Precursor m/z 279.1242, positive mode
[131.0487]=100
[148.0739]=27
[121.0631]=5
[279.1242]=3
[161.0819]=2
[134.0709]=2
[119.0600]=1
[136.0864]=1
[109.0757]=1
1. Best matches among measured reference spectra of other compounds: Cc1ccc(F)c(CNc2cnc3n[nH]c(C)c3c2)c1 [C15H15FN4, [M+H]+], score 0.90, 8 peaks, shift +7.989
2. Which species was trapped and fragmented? [M+H]+
3. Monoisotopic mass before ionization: 278.1168
4. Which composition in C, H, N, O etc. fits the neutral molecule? C16H14N4O
5. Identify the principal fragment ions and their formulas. 148.0739 C7H8N4+, 131.0487 C9H7O+
6. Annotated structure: Cc1[nH]nc2ncc(NCc3ccc4occc4c3)cc12
7. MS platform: Orbitrap ID-X
8. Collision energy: NCE 45%
